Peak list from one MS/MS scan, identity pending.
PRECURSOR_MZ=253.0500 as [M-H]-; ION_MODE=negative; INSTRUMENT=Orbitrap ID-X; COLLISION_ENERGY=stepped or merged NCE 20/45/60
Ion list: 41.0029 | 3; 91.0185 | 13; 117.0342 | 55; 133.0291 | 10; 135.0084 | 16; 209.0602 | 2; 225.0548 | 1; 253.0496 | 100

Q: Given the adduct [M-H]-, what is the neutral mass? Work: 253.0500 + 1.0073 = 254.0573 Da.
Tolerance 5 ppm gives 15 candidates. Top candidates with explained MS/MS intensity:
C9H11N4O3P +1.6 ppm, 97%
C15H10O4 -2.5 ppm, 100%
C6H12FN4O4P -2.9 ppm, 100%
C8H7FN6O3 +3.6 ppm, 97%
Equal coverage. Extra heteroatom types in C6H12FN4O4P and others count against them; C15H10O4 stands (-2.5 ppm, RDBE 11).
Identify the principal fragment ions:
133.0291 C8H5O2-, loss of C7H4O2
117.0342 C8H5O-, loss of C7H4O3
91.0185 C6H3O-, loss of C9H6O3
Compound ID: 4',5-Dihydroxyflavone; molecular formula C15H10O4; SMILES O=c1cc(-c2ccc(O)cc2)oc2cccc(O)c12
Class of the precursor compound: Flavones
